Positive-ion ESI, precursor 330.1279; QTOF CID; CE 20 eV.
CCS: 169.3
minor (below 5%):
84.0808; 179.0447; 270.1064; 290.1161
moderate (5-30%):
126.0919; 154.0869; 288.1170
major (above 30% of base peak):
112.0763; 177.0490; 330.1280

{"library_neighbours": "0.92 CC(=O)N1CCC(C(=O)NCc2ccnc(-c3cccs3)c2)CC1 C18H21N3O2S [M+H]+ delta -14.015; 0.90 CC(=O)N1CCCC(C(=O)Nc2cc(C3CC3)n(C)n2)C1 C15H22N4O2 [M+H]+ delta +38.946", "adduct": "[M+H]+", "formula": "C17H19N3O2S", "fragments": "288.1170 C15H18N3OS+, 177.0490 C9H9N2S+, 112.0763 C6H10NO+", "smiles": "C1CC(C(=O)Nc2cccc(-c3nccs3)c2)CCN1C(C)=O"}
